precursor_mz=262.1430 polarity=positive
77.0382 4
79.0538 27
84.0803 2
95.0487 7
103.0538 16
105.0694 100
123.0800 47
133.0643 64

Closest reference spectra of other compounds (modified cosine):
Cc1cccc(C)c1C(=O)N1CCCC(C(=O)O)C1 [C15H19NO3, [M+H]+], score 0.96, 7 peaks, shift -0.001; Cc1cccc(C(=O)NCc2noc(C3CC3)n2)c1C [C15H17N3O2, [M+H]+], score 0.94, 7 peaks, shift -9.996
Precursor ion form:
[M+H]+
State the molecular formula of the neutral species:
C15H19NO3
Informative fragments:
77.0382 = phenyl
Please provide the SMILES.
Cc1cc(C)cc(C(=O)N2CCCC(C(=O)O)C2)c1
MS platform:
Orbitrap ID-X
Collision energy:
NCE 60%
